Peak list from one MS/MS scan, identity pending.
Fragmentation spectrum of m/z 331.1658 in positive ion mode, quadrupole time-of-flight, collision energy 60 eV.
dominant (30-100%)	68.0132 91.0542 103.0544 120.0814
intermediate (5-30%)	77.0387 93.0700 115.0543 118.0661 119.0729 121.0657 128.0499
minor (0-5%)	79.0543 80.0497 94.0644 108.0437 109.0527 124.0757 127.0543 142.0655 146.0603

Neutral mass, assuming [M+H]+: 331.1658 - 1.0073 = 330.1585 Da.
Taking C18H22N2O4 from the 48 candidates at 10 ppm (+1.7 ppm error, RDBE 9).
MS2 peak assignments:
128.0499 C9H6N+, loss of C9H17NO4
120.0814 C8H10N+, loss of C10H13NO4; phenylalanine immonium
119.0729 C8H9N+, loss of C10H14NO4
118.0661 C8H8N+, loss of C10H15NO4
103.0544 C8H7+, loss of C10H16N2O4
93.0700 C7H9+, loss of C11H14N2O4
91.0542 C7H7+, loss of C11H16N2O4; benzyl/tropylium
77.0387 C6H5+, loss of C12H18N2O4; phenyl
68.0132 C3H2NO+, loss of C15H21NO3
This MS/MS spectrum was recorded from CCC(C)c1cc(C(=O)NC(Cc2ccccc2)C(=O)OC)on1, which has the formula C18H22N2O4.
